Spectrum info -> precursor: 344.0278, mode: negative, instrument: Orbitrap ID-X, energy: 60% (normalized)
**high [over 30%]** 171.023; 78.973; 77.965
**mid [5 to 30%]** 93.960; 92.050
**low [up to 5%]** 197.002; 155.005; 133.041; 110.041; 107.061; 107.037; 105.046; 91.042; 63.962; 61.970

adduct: [M+Cl]-
formula: C13H12FN3O3S
class: Benzenesulfonamides
smiles: NS(=O)(=O)c1ccc(NC(=O)Nc2ccc(F)cc2)cc1
